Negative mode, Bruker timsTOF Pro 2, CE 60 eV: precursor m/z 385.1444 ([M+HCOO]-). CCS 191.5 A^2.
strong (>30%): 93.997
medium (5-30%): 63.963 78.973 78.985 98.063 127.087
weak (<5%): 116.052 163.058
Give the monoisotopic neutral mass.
340.1457
Formula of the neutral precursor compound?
C16H24N2O4S
For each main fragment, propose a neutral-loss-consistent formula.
127.087 C6H11N2O-, 98.063 C5H8NO-, 93.997 CH4NO2S-, 78.985 CH3O2S-, 78.973 HNO2S-, 63.963 O2S-
Does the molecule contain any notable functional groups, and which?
amide, methoxy, sulfonamide, benzene ring, piperidine
Which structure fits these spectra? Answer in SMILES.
COCc1ccccc1CNC(=O)C1CCN(S(C)(=O)=O)CC1
